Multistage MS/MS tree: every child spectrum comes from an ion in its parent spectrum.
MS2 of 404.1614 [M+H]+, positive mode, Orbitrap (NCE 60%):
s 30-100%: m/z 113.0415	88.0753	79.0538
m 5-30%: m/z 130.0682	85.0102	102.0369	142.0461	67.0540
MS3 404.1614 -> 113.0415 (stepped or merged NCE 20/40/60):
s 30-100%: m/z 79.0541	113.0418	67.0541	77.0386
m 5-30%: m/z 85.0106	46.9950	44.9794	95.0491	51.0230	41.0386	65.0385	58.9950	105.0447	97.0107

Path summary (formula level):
C18H25F3N3O2S+ -(C12H16F3N3O2)-> C6H9S+
formula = C18H24F3N3O2S
smiles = O=C(NCC1(N2CCOCC2)CCSCC1)Nc1ccccc1C(F)(F)F
